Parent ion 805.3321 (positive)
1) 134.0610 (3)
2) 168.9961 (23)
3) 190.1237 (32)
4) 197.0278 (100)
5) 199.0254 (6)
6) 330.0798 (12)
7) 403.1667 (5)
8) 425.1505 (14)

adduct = [2M+H]+
formula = C21H26N2O4S
fragments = 330.0798 C17H16NO4S+; 197.0278 C9H9O3S+; 190.1237 C12H16NO+; 168.9961 C7H5O3S+
smiles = c1ccc(C(=O)NCc2ccc(C(=O)NC(C)CC)cc2)c(S(=O)(=O)CC)c1
instrument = Bruker timsTOF Pro 2
collision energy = 60 eV
ccs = 273.8
